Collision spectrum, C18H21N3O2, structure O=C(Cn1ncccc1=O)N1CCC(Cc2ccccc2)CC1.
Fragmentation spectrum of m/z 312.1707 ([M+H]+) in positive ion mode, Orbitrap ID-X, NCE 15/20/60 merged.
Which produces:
high (>30%): 97.0394, 109.0394, 137.0345, 176.1433 | mid (5-30%): 81.0444, 91.0540, 127.0500, 312.1706 | low (<5%): 117.0697
